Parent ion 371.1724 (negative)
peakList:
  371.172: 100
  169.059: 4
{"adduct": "[M-H]-", "formula": "C19H24N4O4", "groups": "amide, imide, urea, benzene ring", "smiles": "CCC1(C)NC(=O)N(CC(=O)Nc2ccc3c(c2)CCCN3C(C)=O)C1=O", "instrument": "Orbitrap ID-X", "collision_energy": "20% (normalized)"}
